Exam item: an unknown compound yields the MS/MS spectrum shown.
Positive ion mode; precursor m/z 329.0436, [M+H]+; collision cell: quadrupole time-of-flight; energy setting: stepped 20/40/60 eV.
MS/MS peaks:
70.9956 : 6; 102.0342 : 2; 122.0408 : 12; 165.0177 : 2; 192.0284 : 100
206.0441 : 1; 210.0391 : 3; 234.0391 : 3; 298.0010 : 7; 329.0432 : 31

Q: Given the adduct [M+H]+, what is the neutral mass? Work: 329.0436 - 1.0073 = 328.0363 Da.
Mass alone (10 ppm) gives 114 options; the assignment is C13H13FN2O3S2, error +3.5 ppm, RDBE 8.
Major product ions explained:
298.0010 C12H9FNO3S2+, loss of methylamine (CH5N)
192.0284 C10H7FNS+, loss of C3H7NO3S
The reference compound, CNC(=O)CS(=O)(=O)Cc1csc(-c2ccccc2F)n1, has the formula C13H13FN2O3S2.
